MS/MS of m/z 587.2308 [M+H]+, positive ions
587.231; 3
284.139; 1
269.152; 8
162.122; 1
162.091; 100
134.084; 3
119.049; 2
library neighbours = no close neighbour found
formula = C32H34N4O5S
rdbe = 18
name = Orexin 2 Receptor Agonist
smiles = COc1ccc(-c2cccc(C(=O)N(C)C)c2)cc1S(=O)(=O)Nc1cccc(NCCNC(=O)c2cccc(C)c2)c1
instrument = Orbitrap ID-X
collision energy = 20% (normalized)
